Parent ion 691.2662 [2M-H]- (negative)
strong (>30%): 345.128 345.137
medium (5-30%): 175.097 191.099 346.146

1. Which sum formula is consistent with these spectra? C18H22N2O3S
2. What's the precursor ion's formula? C36H43N4O6S2-
3. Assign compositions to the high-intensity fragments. 345.128 C18H21N2O3S-
4. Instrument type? Bruker timsTOF Pro 2
5. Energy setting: stepped 20/40/60 eV
6. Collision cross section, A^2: 249.8
